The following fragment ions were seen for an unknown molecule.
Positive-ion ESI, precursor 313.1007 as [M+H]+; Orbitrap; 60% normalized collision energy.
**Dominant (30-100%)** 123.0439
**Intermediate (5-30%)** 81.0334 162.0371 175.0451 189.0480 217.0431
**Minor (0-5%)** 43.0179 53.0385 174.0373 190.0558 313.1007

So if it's [M+H]+, the molecule itself is 313.1007 - 1.0073 = 312.0934 Da.
The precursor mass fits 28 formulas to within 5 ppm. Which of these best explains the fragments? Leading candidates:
C11H15F3N2O5 +0.4 ppm, 100%
C17H16N2O2S +0.6 ppm, 100%
C14H17FN2O3S -3.1 ppm, 100%
Fragment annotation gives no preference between C17H16N2O2S and C11H15F3N2O5; C17H16N2O2S is the formula (+0.6 ppm, RDBE 11).
How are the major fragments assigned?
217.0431 C11H9N2OS+, loss of C6H8O
189.0480 C10H9N2S+, loss of C7H8O2
175.0451 C10H9NS+, loss of C7H8NO2
162.0371 C9H8NS+, loss of C8H9NO2
123.0439 C7H7O2+, loss of C10H10N2S
81.0334 C5H5O+, loss of C12H12N2OS
53.0385 C4H5+, loss of C13H12N2O2S
Suggested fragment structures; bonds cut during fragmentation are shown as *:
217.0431 *C(=O)NCc1ccnc(-c2ccsc2)c1
189.0480 *NCc1ccnc(-c2ccsc2)c1
175.0451 *Cc1ccnc(-c2ccsc2)c1
162.0371 *c1ccnc(-c2ccsc2)c1
The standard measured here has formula C17H16N2O2S and structure Cc1cc(C(=O)NCc2ccnc(-c3ccsc3)c2)c(C)o1.
